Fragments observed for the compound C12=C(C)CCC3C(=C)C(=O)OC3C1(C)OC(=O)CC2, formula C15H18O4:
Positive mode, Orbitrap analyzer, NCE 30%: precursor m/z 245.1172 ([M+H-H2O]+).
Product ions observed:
129.0697 22
143.0853 44
147.0804 22
157.1010 100
161.0598 26
171.1169 50
175.0755 41
175.1118 77
181.1014 22
185.0962 34
189.1276 26
199.1118 88
203.1069 42
217.1226 28
227.1068 29
245.1171 47
